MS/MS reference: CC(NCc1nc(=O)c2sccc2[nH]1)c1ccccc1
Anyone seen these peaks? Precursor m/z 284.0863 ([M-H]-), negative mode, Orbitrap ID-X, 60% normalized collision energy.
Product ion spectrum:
Dominant [>30%]: 41.9981 [CNO-], 121.9939 [C5H2N2S-], 164.0042 [C7H4N2OS-], 165.0121 [C7H5N2OS-]
Intermediate [5-30%]: 81.9752, 107.9908, 149.9884 [C6H2N2OS-], 150.9965 [C6H3N2OS-], 178.0077 [C7H4N3OS-]
